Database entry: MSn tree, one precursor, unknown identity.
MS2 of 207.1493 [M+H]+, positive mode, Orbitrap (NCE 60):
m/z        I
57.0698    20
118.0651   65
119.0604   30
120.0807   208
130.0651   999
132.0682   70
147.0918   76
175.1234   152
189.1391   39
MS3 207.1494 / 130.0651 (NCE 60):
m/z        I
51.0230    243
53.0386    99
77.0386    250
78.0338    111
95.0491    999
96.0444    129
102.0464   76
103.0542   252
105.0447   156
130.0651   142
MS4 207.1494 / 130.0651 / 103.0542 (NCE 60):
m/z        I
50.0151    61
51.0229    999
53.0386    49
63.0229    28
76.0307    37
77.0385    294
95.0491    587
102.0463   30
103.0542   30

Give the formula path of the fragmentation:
C12H19N2O+, minus C3H11NO gives C9H8N+, minus CHN gives C8H7+
Q: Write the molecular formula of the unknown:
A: C12H18N2O
Q: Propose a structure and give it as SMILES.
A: ONC=Nc1ccc(CCCC)cc1C
